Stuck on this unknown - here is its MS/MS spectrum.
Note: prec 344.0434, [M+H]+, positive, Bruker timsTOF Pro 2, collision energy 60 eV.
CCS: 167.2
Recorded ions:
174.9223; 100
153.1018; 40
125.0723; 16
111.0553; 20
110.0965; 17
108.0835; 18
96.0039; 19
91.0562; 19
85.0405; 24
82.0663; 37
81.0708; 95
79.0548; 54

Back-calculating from [M+H]+, 344.0434 - 1.0073 yields a neutral mass of 343.0361 Da.
Elemental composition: C13H18BrN3OS, +2.1 ppm, RDBE 6.
Explained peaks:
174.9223 C5H4BrS+, loss of C8H15N3O
153.1018 C8H13N2O+, loss of C5H6BrNS
111.0553 C5H7N2O+, loss of C8H12BrNS
110.0965 C7H12N+, loss of C6H7BrN2OS
96.0039 C5H4S+, loss of C8H15BrN3O
85.0405 C3H5N2O+, loss of C10H14BrNS
82.0663 C5H8N+, loss of C8H11BrN2OS
81.0708 C6H9+, loss of C7H10BrN3OS
79.0548 C6H7+, loss of C7H12BrN3OS
Suggested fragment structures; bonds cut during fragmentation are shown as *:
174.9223 *Cc1ccsc1Br
153.1018 *C(=O)N1CCC2CCC(C1)N2
110.0965 *CCC1CCC(C*)N1
96.0039 *Cc1ccsc1*
Solution: N-[(2-bromothiophen-3-yl)methyl]-3,9-diazabicyclo[4.2.1]nonane-3-carboxamide (C13H18BrN3OS), SMILES O=C(NCc1ccsc1Br)N1CCC2CCC(C1)N2.
